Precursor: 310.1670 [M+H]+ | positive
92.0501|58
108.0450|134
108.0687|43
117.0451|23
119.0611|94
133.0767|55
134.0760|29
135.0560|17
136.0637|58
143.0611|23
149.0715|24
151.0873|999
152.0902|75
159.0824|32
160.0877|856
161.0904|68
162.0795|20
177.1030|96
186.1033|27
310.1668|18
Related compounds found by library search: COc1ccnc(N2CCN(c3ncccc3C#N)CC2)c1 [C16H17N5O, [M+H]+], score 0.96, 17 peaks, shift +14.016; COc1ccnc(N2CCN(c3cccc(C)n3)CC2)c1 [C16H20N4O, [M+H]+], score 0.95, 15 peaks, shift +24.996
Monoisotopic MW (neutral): 309.1590
Chemical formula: C17H19N5O
Label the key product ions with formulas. 160.0877 C9H10N3+, 151.0873 C8H11N2O+, 108.0450 C6H6NO+
Identify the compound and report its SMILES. COc1ccnc(N2CCN(c3nc(C)ccc3C#N)CC2)c1
MS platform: Bruker timsTOF Pro 2
CE: 40 eV
CCS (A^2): 174.0
